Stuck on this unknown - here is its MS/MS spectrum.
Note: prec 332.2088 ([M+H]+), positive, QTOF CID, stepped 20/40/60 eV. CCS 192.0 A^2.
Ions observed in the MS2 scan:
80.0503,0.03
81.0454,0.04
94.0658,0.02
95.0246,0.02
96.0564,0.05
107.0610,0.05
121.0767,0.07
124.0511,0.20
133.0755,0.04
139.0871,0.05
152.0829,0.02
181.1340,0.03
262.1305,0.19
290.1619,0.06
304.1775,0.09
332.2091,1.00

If [M+H]+ is correct, the neutral compound is 332.2088 - 1.0073 = 331.2015 Da.
Mass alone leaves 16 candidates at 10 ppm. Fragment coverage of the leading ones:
C17H25N5O2 +2.1 ppm, 100%
C12H26ClN9 +4.7 ppm, 96%
C15H24F3N5 +9.5 ppm, 98%
Preferred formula C17H25N5O2 -- +2.1 ppm, RDBE 8, strongest fragment support.
Candidate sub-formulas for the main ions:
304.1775 C15H22N5O2+, loss of ethylene (C2H4)
290.1619 C14H20N5O2+, loss of propene (C3H6)
262.1305 C12H16N5O2+, loss of C5H10
139.0871 C7H11N2O+, loss of C10H15N3O
124.0511 C5H6N3O+, loss of C12H20N2O
121.0767 C7H9N2+, loss of C10H17N3O2
107.0610 C6H7N2+, loss of C11H19N3O2
The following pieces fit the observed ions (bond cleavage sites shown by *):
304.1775 *Oc1cncc(N2CC(CO)C(c3cnn(C(C)C)c3)C2)n1
290.1619 *n1cc(C2CN(c3cncc(OCC)n3)CC2CO)cn1
262.1305 *Oc1cncc(N2CC(CO)C(c3cnn(*)c3)C2)n1
121.0767 *C(*)c1cnn(C(C)C)c1
We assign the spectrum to [(3S,4R)-1-(6-ethoxypyrazin-2-yl)-4-[1-(propan-2-yl)-1H-pyrazol-4-yl]pyrrolidin-3-yl]methanol, formula C17H25N5O2, SMILES CCOc1cncc(N2CC(CO)C(c3cnn(C(C)C)c3)C2)n1.
